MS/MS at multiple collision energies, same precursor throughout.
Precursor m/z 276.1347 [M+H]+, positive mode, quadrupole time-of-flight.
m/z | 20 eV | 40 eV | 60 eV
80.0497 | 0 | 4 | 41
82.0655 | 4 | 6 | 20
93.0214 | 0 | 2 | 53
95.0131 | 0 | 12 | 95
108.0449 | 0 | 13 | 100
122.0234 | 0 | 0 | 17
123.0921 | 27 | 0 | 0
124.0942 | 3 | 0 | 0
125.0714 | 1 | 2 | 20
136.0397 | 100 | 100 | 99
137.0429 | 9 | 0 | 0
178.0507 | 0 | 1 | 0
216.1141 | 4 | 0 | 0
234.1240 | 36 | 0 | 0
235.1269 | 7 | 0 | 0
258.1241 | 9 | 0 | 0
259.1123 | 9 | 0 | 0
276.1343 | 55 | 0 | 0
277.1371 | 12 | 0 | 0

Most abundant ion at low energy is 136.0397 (C7H6NO2+); at high energy it is 108.0449 (C6H6NO+).
FORMULA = C14H17N3O3
NAME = 9-(6-methoxypyridine-3-carbonyl)-3,9-diazabicyclo[4.2.1]nonan-4-one
SMILES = C(=O)(c1ccc(OC)nc1)N1C2CCC1CC(=O)NC2
